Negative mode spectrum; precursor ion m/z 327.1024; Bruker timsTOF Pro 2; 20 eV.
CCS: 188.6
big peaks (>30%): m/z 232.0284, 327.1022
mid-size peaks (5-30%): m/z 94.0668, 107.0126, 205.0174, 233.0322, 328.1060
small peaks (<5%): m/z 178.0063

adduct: [M-H]-
formula: C17H17ClN4O
smiles: CC1CC(C#N)(C(=O)Nc2cnn(Cc3ccc(Cl)cc3)c2)C1
